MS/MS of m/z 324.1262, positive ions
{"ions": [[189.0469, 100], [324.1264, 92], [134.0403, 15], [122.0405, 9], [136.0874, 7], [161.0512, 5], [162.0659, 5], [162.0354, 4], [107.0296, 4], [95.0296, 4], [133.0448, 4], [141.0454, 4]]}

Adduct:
[M+H]+
Which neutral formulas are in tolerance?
C11H19ClF5N3 (+0.5 ppm), C9H16ClF2N9 (+1.2 ppm), C17H14FN5O (+2.1 ppm), C9H15F6N5O (+2.6 ppm), C12H20F2N3O3P (-6.5 ppm); 44 CHNOPSFCl formulas within 10 ppm
Top-ranked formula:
C17H14FN5O
Proposed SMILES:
O=C(Nc1cnc(C2CC2)nc1)c1cnn(-c2ccccc2F)c1
Instrument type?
Bruker timsTOF Pro 2
Which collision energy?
stepped 20/40/60 eV
CCS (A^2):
184.5
